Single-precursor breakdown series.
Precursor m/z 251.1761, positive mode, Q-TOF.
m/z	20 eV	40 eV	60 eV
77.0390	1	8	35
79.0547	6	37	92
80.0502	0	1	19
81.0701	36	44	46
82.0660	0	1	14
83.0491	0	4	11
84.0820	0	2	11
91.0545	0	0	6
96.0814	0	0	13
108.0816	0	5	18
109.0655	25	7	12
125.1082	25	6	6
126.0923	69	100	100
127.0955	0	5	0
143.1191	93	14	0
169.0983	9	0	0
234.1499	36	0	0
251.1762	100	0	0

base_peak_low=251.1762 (C14H23N2O2+); base_peak_high=126.0923 (C7H12NO+)
How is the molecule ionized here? [M+H]+. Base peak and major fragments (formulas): 234.1499 C14H20NO2+; 143.1191 C7H15N2O+; 126.0923 C7H12NO+; 125.1082 C7H13N2+; 109.0655 C7H9O+; 108.0816 C7H10N+; 96.0814 C6H10N+; 84.0820 C5H10N+. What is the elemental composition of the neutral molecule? C14H22N2O2. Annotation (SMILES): NC(=O)CC1CCCN(C(=O)C2CC2C2CC2)C1.
